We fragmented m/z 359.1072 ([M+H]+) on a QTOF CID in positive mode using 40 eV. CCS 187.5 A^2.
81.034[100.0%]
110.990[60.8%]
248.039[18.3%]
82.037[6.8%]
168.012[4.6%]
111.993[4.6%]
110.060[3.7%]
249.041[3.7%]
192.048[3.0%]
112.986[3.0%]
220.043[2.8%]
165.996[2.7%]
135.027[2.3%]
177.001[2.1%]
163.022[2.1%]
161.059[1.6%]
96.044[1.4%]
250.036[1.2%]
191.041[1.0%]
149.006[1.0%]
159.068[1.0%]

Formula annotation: C18H18N2O4S. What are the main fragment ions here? 248.039 C12H10NO3S+; 110.990 C5H3OS+; 81.034 C5H5O+. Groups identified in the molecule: amide; furan; thiophene. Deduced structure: CN(Cc1ccco1)C(=O)c1ccc(C(=O)N(C)Cc2ccco2)s1.
